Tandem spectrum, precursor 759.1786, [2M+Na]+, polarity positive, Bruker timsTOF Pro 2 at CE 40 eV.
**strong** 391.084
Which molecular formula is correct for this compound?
C18H16N4O3S
